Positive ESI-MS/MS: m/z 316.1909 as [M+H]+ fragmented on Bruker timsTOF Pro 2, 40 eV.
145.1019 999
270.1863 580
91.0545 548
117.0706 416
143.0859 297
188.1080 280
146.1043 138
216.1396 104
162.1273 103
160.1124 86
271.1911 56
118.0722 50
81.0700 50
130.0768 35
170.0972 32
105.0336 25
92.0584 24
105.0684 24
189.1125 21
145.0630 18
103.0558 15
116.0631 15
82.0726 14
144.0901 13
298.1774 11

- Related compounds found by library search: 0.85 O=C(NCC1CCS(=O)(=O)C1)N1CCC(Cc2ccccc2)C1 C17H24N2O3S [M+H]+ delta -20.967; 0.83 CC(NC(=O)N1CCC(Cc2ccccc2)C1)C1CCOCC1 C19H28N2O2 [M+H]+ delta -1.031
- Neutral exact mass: 315.1834
- Possible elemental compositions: C10H27FN5O3P (+0.2 ppm), C19H25NO3 (+0.6 ppm), C17H27F2NS (+1.3 ppm), C14H28F3NOS (-2.4 ppm), C16H26FNO4 (-3.1 ppm); 18 CHNOPSFCl formulas within 10 ppm
- Based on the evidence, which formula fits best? C19H25NO3
- MS2 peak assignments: 270.1863 C18H24NO+, 216.1396 C14H18NO+, 188.1080 C12H14NO+, 162.1273 C11H16N+, 145.1019 C11H13+, 143.0859 C11H11+, 117.0706 C9H9+, 91.0545 C7H7+
- Structure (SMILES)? O=C(O)C1CCC(C(=O)N2CCC(Cc3ccccc3)C2)CC1
